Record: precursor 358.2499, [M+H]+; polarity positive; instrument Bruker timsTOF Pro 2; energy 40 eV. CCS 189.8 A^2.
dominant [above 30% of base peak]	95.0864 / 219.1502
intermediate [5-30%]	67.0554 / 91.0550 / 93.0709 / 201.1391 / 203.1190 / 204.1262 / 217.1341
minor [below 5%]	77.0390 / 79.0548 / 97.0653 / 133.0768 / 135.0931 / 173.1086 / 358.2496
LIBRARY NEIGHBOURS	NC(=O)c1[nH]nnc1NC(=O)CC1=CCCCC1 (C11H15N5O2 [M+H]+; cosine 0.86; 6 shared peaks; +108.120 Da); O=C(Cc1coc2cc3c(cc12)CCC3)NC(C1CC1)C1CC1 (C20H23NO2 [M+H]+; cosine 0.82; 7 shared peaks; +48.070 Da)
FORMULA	C21H31N3O2
GROUPS	amide; alcohol; aniline nitrogen; benzene ring; piperidine
SMILES	O=C(CNc1ccccc1N1CCC(CO)CC1)NC(C1CC1)C1CC1
NAME	N-(dicyclopropylmethyl)-2-({2-[4-(hydroxymethyl)piperidin-1-yl]phenyl}amino)acetamide
